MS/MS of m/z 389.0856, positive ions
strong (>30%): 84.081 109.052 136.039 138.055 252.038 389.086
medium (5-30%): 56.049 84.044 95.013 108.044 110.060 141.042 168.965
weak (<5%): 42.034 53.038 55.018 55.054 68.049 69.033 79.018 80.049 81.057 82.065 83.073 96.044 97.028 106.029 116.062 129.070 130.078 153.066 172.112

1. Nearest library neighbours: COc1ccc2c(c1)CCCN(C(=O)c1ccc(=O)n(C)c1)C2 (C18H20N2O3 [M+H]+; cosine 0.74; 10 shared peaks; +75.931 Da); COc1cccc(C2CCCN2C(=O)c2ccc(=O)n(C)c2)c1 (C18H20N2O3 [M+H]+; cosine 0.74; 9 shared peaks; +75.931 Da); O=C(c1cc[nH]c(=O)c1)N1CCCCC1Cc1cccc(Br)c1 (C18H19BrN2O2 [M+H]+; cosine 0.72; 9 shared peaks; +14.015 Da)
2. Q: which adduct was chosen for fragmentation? [M+H]+
3. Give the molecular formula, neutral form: C19H21BrN2O2
4. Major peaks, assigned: 138.055 C7H8NO2+, 136.039 C7H6NO2+, 84.081 C5H10N+
5. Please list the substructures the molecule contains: amide; benzene ring; pyridine; piperidine; aryl bromide
6. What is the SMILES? C1CCC(Cc2ccccc2Br)N(C(=O)c2ccc(=O)n(C)c2)C1
7. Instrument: Orbitrap ID-X
8. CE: stepped or merged NCE 20/45/60
